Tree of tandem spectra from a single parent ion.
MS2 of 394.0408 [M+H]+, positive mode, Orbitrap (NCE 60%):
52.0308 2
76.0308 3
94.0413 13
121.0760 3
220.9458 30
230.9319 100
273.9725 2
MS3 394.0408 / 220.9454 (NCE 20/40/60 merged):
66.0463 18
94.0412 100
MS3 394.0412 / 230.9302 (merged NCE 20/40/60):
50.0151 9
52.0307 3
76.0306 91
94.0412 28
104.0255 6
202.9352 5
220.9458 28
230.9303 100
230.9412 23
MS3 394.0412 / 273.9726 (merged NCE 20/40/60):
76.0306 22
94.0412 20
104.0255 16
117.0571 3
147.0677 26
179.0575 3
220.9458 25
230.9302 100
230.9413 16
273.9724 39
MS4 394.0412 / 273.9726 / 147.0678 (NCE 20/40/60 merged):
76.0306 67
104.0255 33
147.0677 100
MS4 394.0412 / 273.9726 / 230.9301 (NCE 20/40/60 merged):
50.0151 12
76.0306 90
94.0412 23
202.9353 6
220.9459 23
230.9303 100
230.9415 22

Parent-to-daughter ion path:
C16H17IN3O+, minus C9H13N3 gives C7H4IO+
C16H17IN3O+, minus C7H8N2 gives C9H9INO+, minus I gives C9H9NO+
C16H17IN3O+, minus C7H8N2 gives C9H9INO+, minus C2H5N gives C7H4IO+
Formula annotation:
C16H16IN3O
Deduced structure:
O=C(c1cccc(I)c1)N1CCN(c2ccccn2)CC1
Common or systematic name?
1-(3-iodobenzoyl)-4-pyridin-2-ylpiperazine
